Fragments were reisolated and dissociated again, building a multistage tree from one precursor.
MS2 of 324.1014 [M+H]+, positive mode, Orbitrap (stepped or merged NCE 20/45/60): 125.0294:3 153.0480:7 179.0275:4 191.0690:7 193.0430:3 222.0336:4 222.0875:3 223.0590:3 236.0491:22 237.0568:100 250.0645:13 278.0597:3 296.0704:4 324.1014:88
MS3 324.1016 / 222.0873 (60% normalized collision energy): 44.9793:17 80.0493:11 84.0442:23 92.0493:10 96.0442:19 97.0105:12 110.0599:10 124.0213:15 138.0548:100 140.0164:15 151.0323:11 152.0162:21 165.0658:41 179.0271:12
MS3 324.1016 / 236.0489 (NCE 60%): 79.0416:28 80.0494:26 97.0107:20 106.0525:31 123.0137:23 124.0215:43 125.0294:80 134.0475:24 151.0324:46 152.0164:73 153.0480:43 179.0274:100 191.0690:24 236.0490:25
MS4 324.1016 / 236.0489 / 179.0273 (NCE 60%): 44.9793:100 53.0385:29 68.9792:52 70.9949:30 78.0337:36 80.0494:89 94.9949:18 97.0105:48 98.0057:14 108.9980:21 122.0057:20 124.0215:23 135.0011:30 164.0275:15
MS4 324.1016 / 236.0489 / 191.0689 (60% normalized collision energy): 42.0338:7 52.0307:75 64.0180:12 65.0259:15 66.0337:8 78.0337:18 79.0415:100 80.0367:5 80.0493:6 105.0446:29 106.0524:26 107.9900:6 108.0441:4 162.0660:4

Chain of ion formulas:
C14H18N3O4S+, minus C4H8O2 gives C10H10N3O2S+, minus C2H3NO gives C8H7N2OS+
C14H18N3O4S+, minus C4H8O2 gives C10H10N3O2S+, minus CHS gives C9H9N3O2+
Question: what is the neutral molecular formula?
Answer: C14H17N3O4S
Question: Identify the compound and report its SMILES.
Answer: CCOC(=O)CSc1c(C)cnc2c1c(=O)n(C)c(=O)n2C
